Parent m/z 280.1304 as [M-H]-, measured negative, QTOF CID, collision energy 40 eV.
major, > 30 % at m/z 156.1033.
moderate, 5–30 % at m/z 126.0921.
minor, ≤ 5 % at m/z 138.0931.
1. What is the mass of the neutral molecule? 281.1376
2. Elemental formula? C13H19N3O4
3. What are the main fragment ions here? 156.1033 C8H14NO2-; 126.0921 C7H12NO-
4. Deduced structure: n1c(NC(=O)C(C)C2CCOCC2)ccn1CC(=O)O
